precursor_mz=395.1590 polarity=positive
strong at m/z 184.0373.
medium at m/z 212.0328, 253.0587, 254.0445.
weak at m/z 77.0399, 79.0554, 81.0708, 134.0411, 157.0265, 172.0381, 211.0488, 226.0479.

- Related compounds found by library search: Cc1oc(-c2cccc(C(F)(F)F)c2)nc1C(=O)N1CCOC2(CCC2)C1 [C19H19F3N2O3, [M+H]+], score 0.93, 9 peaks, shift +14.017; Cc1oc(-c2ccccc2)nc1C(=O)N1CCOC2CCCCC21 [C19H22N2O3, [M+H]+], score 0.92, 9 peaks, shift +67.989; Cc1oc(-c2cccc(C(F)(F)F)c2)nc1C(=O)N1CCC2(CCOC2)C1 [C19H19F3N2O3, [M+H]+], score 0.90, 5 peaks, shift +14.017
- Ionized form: [M+H]+
- Composition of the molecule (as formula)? C20H21F3N2O3
- What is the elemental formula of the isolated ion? C20H22F3N2O3+
- Write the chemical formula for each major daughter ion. 254.0445 C12H7F3NO2+; 212.0328 C10H5F3NO+; 184.0373 C9H5F3N+
- Equivalents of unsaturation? 10
- State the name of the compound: 9-{5-methyl-2-[3-(trifluoromethyl)phenyl]-1,3-oxazole-4-carbonyl}-6-oxa-9-azaspiro[4.5]decane
- Assigned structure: Cc1oc(-c2cccc(C(F)(F)F)c2)nc1C(=O)N1CCOC2(CCCC2)C1
- Instrument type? Bruker timsTOF Pro 2
- Collision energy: 60 eV
- CCS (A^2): 195.4
